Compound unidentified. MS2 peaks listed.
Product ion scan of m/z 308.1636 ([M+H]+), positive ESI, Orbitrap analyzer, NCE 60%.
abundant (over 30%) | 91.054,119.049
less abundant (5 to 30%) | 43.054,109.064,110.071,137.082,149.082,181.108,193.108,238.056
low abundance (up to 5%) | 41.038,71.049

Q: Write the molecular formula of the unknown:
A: C20H21NO2
Q: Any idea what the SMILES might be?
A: CC1=CC(C)(C)Nc2ccc(OC(=O)c3cccc(C)c3)cc21
